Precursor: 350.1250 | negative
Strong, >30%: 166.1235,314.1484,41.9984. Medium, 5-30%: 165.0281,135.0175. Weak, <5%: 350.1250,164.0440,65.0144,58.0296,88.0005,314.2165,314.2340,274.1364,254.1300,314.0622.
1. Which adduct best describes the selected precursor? [M+Cl]-
2. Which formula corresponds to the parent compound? C15H20F3N3O
3. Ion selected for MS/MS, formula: C15H20ClF3N3O-
4. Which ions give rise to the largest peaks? 314.1484 C15H19F3N3O-; 166.1235 C10H16NO-; 41.9984 CNO-
5. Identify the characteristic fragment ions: 41.9984 = cyanate
6. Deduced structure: O=C(NCc1ncc(C(F)(F)F)[nH]1)C1CC1C1CCCCC1
7. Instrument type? Orbitrap ID-X, MSn scans merged into one pseudo-MS2
8. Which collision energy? NCE 15/20/40/60 merged
